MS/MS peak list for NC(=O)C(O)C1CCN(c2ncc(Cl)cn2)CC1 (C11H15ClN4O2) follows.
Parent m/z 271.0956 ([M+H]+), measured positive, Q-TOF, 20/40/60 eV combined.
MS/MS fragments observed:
112.991;0.11 = C4H2ClN2+
115.006;0.07 = C4H4ClN2+
130.017;0.09 = C4H5ClN3+
142.017;0.43 = C5H5ClN3+
194.049;0.10 = C9H9ClN3+
208.064;0.15 = C10H11ClN3+
226.075;1.00 = C10H13ClN3O+
271.096;0.45 = C11H16ClN4O2+
CCS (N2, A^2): 157.1
